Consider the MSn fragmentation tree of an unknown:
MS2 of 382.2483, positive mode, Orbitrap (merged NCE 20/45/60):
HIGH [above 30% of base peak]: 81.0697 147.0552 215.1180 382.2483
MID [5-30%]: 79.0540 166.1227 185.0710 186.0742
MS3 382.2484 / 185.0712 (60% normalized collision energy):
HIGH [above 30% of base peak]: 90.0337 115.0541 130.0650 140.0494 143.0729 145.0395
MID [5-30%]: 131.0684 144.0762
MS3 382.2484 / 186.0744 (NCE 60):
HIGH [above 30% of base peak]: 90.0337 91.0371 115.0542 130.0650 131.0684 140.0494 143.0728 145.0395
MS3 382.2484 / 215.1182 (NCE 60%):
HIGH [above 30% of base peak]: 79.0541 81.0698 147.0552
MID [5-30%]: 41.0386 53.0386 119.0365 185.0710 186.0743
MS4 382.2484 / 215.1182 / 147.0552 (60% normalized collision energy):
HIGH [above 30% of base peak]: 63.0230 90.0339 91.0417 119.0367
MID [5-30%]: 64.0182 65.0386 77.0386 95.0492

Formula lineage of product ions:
C23H32N3O2+, minus C12H23NO gives C11H9N2O+
C23H32N3O2+, minus C10H17NO gives C13H15N2O+, minus C5H8 gives C8H7N2O+
adduct	[M+H]+
formula	C23H31N3O2
smiles	CC1(C2CC2)CCN(C(=O)C(=O)Nc2ccc(N3CC4CCC3C4)cc2)CC1
